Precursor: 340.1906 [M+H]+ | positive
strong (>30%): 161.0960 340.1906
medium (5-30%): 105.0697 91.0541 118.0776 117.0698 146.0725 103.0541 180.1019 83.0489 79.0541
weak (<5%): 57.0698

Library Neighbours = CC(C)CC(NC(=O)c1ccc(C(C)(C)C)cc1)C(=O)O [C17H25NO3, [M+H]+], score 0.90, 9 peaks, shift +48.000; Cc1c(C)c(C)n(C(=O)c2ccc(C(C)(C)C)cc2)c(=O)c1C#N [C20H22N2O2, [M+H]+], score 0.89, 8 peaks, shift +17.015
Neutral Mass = 339.1834
Formula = C21H25NO3
Precursor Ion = C21H26NO3+
Smiles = c1(C(=O)Nc2cc3c(cc2CCC)OCO3)ccc(C(C)(C)C)cc1
Instrument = Orbitrap ID-X, MSn scans merged into one pseudo-MS2
Collision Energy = NCE 20/40/45/60 merged
